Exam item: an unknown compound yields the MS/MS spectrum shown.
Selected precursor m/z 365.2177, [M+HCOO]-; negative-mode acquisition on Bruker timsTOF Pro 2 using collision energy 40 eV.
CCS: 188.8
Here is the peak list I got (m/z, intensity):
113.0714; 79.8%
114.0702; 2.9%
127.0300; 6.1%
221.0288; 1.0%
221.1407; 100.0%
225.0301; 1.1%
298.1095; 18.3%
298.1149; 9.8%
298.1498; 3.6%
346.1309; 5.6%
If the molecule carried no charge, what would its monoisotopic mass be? 320.2212
Calculated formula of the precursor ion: C18H29N4O4-
Base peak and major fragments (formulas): 221.1407 C11H17N4O-; 113.0714 C5H9N2O-
Peak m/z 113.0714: C5H9N2O-
Determine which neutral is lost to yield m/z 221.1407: C7H12O3
What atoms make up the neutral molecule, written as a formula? C17H28N4O2
Q: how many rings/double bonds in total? 6
Which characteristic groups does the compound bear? amide, pyrrolidine, pyrazole
Report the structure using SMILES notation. Cc1c(CNC(=O)C2CCCN2C(=O)CC(C)(C)C)cnn1C
What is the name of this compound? N-[(1,5-dimethyl-1H-pyrazol-4-yl)methyl]-1-(3,3-dimethylbutanoyl)pyrrolidine-2-carboxamide
